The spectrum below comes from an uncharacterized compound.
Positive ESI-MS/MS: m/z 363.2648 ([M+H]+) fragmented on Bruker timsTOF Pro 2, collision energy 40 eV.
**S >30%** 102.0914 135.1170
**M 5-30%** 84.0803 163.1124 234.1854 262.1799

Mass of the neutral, [M+H]+ basis: 363.2648 - 1.0073 = 362.2575 Da
Against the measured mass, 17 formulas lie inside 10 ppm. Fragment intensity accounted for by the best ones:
C21H34N2O3 +1.6 ppm, 91%
C15H35N6O2P +4.5 ppm, 83%
C14H31FN8O2 +5.9 ppm, 91%
C17H30N8O +9.0 ppm, 87%
Parsimony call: C21H34N2O3 (+1.6 ppm, RDBE 6) beats C14H31FN8O2, which covers the fragments equally but needs more heteroatom kinds.
What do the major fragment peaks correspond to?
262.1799 C16H24NO2+, loss of C5H11NO
234.1854 C15H24NO+, loss of C6H11NO2
163.1124 C11H15O+, loss of C10H20N2O2
135.1170 C10H15+, loss of C11H20N2O3
102.0914 C5H12NO+, loss of C16H23NO2
84.0803 C5H10N+, loss of C16H25NO3; tetrahydropyridinium (piperidine type)
Candidate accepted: CC(C)C(NC(=O)C12CC3CC(CC(C3)C1)C2)C(=O)N1CCC(O)CC1, C21H34N2O3.
